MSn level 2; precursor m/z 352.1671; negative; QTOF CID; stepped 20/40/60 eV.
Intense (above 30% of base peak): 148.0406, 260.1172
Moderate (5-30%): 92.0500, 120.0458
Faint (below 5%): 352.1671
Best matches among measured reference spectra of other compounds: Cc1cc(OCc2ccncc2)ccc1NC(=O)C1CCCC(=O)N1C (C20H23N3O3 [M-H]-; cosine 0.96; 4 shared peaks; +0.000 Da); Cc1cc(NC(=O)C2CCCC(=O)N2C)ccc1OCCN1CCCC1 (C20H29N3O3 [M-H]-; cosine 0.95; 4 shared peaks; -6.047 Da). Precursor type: [M-H]-. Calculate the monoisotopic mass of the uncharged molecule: 353.1739. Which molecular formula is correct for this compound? C20H23N3O3. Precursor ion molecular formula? C20H22N3O3-. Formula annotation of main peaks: 148.0406 C8H6NO2-; 120.0458 C7H6NO-; 92.0500 C6H6N-. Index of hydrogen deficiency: 11. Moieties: amide; lactam; benzene ring; pyridine. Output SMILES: Cc1cc(OCc2cccnc2)ccc1NC(=O)C1CCCC(=O)N1C.
